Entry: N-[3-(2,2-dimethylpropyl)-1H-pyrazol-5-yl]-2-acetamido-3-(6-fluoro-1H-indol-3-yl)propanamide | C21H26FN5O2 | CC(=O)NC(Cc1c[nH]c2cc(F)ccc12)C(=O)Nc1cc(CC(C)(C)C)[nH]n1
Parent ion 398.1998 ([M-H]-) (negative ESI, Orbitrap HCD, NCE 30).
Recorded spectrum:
low abundance (0-5%)	152.119 [C8H14N3-],356.189 [C19H23FN5O-]
less abundant (5-30%)	398.200 [C21H25FN5O2-],98.024 [C4H4NO2-]
abundant (30-100%)	251.151 [C12H19N4O2-],209.140 [C10H17N4O-]
